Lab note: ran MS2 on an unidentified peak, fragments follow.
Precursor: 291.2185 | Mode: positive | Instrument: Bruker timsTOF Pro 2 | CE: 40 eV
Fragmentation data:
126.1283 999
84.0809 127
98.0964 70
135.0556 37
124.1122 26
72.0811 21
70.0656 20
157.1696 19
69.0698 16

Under [M+H]+, neutral M equals 291.2185 - 1.0073 = 290.2112 Da.
Of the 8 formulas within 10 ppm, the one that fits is C16H26N4O (+1.9 ppm, RDBE 6).
Taking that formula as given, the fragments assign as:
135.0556 C7H7N2O+, loss of C9H20N2
126.1283 C8H16N+, loss of C8H11N3O
98.0964 C6H12N+, loss of C10H15N3O
84.0809 C5H10N+, loss of C11H17N3O; tetrahydropyridinium (piperidine type)
Likely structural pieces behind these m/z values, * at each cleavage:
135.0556 *C(=O)NCc1ccncc1
126.1283 *C1CCN(CCC)CC1
This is 3-methyl-3-(1-propylpiperidin-4-yl)-1-[(pyridin-4-yl)methyl]urea (C16H26N4O): c1cc(CNC(=O)N(C)C2CCN(CCC)CC2)ccn1
